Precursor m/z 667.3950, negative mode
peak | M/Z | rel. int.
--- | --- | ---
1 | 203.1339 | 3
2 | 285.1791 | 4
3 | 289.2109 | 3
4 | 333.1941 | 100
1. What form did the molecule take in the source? [2M-H]-
2. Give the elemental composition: C17H26N4O3
3. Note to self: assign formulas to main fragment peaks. 333.1941 C17H25N4O3-
4. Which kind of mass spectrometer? Bruker timsTOF Pro 2
5. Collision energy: 60 eV
6. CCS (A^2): 268.6
